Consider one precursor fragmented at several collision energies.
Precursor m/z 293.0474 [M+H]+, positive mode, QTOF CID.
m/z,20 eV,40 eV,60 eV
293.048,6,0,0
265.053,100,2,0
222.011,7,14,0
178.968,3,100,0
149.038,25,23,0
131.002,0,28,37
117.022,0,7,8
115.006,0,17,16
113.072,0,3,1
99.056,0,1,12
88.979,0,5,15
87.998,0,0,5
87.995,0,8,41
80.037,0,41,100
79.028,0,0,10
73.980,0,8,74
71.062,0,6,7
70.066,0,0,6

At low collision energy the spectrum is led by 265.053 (C8H14ClN4O2S+); at high energy, 80.037 (C4H4N2+) takes over.
formula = C9H13ClN4O3S
smiles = CC1C(=O)NCCN1S(=O)(=O)c1c(Cl)cnn1C
